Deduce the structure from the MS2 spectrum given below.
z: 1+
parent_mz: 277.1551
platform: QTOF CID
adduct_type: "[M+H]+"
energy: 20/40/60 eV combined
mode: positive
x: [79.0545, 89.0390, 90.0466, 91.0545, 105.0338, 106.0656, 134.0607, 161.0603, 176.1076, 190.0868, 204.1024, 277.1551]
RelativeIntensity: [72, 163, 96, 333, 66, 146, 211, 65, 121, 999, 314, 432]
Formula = C15H20N2O3
Smiles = CCC(=O)NCc1ccc(C(=O)N2CCOCC2)cc1
